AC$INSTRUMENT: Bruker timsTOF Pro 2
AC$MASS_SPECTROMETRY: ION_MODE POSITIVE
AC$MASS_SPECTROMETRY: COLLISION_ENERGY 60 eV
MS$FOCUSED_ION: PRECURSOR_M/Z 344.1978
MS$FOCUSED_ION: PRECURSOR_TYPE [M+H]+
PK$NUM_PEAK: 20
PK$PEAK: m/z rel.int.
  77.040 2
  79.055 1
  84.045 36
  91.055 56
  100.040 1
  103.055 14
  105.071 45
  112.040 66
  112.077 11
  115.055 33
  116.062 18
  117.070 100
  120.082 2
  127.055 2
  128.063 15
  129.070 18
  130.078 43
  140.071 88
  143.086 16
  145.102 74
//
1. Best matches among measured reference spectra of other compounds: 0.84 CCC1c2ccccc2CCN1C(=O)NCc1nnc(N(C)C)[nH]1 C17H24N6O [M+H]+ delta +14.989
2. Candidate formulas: C12H25N9OS (+0.7 ppm), C19H25N3O3 (+2.7 ppm), C9H23F2N9O3 (+3.9 ppm), C11H29N5O5S (+4.6 ppm); 40 CHNOPSFCl formulas within 10 ppm
3. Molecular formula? C19H25N3O3
4. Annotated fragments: 145.102 C11H13+, 140.071 C7H10NO2+, 117.070 C9H9+, 112.040 C5H6NO2+, 91.055 C7H7+
5. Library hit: 3-[3-(2,5-dioxopyrrolidin-1-yl)propyl]-1-{6,7,8,9-tetrahydro-5H-benzo[7]annulen-5-yl}urea
6. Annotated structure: O=C(NCCCN1C(=O)CCC1=O)NC1CCCCc2ccccc21
